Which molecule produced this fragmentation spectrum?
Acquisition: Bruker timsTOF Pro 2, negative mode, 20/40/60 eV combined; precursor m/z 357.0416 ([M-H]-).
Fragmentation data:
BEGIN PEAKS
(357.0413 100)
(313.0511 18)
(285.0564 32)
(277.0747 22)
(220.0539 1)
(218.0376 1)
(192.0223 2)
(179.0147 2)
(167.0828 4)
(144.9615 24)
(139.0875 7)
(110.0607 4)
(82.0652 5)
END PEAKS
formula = C15H16Cl2N2O4
smiles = CNC(=O)C1CCC(C(=O)O)N(C(=O)c2cc(Cl)ccc2Cl)C1
